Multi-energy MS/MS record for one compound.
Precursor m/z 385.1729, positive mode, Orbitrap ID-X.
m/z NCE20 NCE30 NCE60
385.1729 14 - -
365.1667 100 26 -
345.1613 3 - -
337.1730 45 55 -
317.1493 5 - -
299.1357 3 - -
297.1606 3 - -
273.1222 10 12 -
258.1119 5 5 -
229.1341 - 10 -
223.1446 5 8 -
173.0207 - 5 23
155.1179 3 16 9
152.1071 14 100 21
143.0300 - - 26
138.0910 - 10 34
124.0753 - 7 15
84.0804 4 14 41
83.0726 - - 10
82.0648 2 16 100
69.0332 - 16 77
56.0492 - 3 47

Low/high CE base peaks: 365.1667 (C19H23F2N2O3+) / 82.0648 (C5H8N+).
1. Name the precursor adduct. [M+H]+
2. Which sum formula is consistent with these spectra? C19H23F3N2O3
3. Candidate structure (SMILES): CC(Oc1ccccc1C(F)(F)F)C(=O)N1CCC(NC(=O)C2CC2)CC1
